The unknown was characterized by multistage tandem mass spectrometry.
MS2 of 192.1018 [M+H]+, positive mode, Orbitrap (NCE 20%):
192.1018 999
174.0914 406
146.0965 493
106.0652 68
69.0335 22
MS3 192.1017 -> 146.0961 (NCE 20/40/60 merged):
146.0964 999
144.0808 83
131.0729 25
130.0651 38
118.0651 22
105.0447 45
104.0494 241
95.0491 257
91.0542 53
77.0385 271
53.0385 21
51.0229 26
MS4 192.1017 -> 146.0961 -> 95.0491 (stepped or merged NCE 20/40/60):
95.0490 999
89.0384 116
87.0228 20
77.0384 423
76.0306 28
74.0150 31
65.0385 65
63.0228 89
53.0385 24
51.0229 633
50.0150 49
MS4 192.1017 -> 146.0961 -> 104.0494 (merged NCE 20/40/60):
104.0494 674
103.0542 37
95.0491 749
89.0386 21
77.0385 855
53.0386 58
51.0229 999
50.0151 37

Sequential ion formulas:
C11H14NO2+ -(CH2O2)-> C10H12N+ -(C3H6)-> C7H6N+
Q: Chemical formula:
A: C11H13NO2
Q: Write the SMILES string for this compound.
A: C1C(C(=O)O)CCN1c1ccccc1
